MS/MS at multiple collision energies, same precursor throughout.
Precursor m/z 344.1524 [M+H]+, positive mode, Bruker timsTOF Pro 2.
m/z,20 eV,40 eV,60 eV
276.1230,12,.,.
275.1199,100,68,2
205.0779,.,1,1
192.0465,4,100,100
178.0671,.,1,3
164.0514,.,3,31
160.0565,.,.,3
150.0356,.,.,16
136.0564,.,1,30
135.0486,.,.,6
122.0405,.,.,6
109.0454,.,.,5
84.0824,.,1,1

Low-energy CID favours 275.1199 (C15H16FN2O2+), whereas high-energy CID favours 192.0465 (C10H7FNO2+).
{"fragments": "275.1199 C15H16FN2O2+, 192.0465 C10H7FNO2+, 164.0514 C9H7FNO+, 150.0356 C8H5FNO+, 136.0564 C8H7FN+", "formula": "C17H18FN5O2", "smiles": "O=C1CCc2cc(C(=O)N3CCCC3Cn3ccnn3)c(F)cc2N1"}
